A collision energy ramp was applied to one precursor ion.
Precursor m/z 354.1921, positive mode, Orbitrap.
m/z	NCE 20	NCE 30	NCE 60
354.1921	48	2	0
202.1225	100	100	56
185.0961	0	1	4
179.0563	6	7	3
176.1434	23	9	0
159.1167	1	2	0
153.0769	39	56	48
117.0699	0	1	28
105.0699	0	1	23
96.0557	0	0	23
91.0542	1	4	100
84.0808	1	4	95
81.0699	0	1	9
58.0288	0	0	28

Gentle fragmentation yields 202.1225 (C13H16NO+) as the main ion, while stronger fragmentation makes 91.0542 (C7H7+) the main ion.
- Identify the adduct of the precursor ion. [M+H]+
- Formula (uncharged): C19H23N5O2
- Proposed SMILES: CNC(=O)c1ccc(NC(=O)N2CCCC2(C)Cc2ccccc2)nn1
